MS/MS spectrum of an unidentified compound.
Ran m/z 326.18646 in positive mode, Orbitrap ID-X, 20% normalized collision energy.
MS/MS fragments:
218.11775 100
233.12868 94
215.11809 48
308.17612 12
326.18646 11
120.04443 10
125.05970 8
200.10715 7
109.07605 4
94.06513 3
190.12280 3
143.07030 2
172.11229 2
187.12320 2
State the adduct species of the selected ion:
[M+H]+
Assigned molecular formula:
C19H23N3O2
What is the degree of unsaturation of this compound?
10
What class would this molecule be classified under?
Benzenoids > Benzene and substituted derivatives > Anilides
Identify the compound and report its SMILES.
Nc1ccccc1NC(=O)CCCCCC(=O)Nc1ccccc1
